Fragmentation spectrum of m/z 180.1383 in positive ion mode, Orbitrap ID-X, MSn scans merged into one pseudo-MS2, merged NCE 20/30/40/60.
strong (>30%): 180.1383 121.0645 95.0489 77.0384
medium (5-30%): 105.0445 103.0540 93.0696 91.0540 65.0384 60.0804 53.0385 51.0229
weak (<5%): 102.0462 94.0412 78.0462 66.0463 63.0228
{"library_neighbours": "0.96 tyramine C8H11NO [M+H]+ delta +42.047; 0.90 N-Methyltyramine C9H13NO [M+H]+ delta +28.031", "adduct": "[M]+", "formula": "C11H18NO+", "fragments": "121.0645 C8H9O+; 103.0540 C8H7+; 95.0489 C6H7O+; 93.0696 C7H9+; 91.0540 C7H7+; 77.0384 C6H5+; 65.0384 C5H5+; 60.0804 C3H10N+", "class": "Benzenoids / Benzene and substituted derivatives", "groups": "phenol; quaternary ammonium; benzene ring", "smiles": "C[N+](C)(C)CCc1ccc(O)cc1", "name": "Candicine", "main_family": "Rutaceae"}
